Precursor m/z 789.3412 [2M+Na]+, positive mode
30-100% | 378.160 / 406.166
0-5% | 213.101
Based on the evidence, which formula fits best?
C20H22FN5O2
Precursor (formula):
C40H44F2N10NaO4+
Assign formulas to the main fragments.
406.166 C20H22FN5NaO2+
MS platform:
Bruker timsTOF Pro 2
Collision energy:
40 eV
Collision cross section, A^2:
276.4
